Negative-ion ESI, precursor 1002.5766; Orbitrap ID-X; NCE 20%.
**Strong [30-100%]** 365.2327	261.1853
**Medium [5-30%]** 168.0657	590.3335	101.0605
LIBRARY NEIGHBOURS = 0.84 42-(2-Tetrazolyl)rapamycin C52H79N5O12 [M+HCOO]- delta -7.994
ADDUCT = [M+HCOO]-
FORMULA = C53H83NO14
FRAGMENTS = 101.0605 C5H9O2-
GROUPS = lactone, lactam, ketone, alcohol, methoxy, piperidine
NAME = 001, RAD
SMILES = COC1CC2CCC(C)C(O)(O2)C(=O)C(=O)N2CCCCC2C(=O)OC(C(C)CC2CCC(OCCO)C(OC)C2)CC(=O)C(C)C=C(C)C(O)C(OC)C(=O)C(C)CC(C)C=CC=CC=C1C
